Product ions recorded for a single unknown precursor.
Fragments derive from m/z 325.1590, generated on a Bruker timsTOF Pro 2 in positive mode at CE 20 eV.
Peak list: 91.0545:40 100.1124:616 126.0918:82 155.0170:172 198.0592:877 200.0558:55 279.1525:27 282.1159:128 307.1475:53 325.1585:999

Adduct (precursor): [M+H]+. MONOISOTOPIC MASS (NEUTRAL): 324.1508. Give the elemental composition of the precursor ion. C16H25N2O3S+. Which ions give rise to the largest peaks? 282.1159 C14H20NO3S+, 198.0592 C9H12NO2S+, 155.0170 C7H7O2S+, 126.0918 C7H12NO+, 100.1124 C6H14N+. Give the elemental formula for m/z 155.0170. C7H7O2S+. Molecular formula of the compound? C16H24N2O3S. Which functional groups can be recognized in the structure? amide; sulfonamide; benzene ring; piperidine. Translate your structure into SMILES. Cc1cccc(S(=O)(=O)NC(C)C(=O)N2CCCCC2C)c1.
